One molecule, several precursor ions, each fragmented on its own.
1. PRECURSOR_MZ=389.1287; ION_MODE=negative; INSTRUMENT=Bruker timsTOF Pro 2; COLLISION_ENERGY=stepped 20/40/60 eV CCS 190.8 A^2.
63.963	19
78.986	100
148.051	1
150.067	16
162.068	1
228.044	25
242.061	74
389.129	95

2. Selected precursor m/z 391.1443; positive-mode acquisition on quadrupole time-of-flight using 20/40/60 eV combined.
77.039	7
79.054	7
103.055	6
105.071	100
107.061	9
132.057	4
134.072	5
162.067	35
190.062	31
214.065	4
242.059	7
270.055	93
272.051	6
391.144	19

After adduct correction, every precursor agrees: 390.1360 from 389.1287 as [M-H]-, 390.1370 from 391.1443 as [M+H]+.
FORMULA: C18H22N4O4S
FRAGMENTS: from the [M+H]+ precursor, 190.062 C9H8N3O2+, 162.067 C8H8N3O+, 107.061 C6H7N2+, 105.071 C8H9+, 77.039 C6H5+
SMILES: Cc1ccccc1CNC(=O)Cn1cnc2c(c1=O)CCN(S(C)(=O)=O)C2
